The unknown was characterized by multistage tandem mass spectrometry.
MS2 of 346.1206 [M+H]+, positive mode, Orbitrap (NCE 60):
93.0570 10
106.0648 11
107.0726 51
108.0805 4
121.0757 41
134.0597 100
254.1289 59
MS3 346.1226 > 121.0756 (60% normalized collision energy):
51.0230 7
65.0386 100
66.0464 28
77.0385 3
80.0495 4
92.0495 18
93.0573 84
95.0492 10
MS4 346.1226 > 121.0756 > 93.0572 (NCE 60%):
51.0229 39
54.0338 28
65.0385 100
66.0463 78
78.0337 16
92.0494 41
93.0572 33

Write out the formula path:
C17H20N3O3S+ -(C10H11NO3S)-> C7H9N2+ -(CH2N)-> C6H7N+
{"formula": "C17H19N3O3S", "smiles": "Cc1ccc(CC(=O)Nc2cccc(N3CCCS3(=O)=O)c2)cn1"}
